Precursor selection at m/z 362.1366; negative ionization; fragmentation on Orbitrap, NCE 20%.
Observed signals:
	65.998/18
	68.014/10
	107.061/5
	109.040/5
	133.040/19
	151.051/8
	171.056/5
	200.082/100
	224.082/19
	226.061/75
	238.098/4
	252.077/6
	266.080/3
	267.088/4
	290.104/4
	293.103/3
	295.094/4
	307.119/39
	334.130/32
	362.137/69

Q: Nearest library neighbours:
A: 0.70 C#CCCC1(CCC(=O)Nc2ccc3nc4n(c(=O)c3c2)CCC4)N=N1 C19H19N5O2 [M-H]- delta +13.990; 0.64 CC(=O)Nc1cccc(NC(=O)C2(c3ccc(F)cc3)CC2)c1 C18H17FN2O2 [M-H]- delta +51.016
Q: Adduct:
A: [M-H]-
Q: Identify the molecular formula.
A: C18H17N7O2
Q: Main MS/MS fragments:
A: 295.094 C14H11N6O2-; 226.061 C12H8N3O2-; 200.082 C11H10N3O-; 171.056 C10H7N2O-; 109.040 C5H5N2O-
Q: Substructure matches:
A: amide; nitrile; benzene ring; pyrimidine
Q: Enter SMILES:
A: n1nn(CCCC#N)cc1C(=O)Nc1cccc(-c2nc(C)cc(=O)[nH]2)c1
